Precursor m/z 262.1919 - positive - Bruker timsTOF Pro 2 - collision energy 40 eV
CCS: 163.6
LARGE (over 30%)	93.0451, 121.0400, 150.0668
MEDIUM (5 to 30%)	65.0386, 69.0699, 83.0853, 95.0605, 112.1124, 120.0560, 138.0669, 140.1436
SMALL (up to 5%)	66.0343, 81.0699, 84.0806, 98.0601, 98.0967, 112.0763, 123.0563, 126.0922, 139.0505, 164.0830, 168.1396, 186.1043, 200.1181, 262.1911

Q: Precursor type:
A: [M+H]+
Q: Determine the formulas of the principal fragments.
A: 150.0668 C7H8N3O+, 138.0669 C6H8N3O+, 121.0400 C6H5N2O+, 93.0451 C5H5N2+, 83.0853 C6H11+
Q: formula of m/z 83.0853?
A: C6H11+
Q: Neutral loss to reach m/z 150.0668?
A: C8H16
Q: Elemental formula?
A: C15H23N3O
Q: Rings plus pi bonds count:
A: 6
Q: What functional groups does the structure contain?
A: amide, piperidine
Q: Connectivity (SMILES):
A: CCC1(CC)CCCN(C(=O)c2ccc(C)nn2)C1
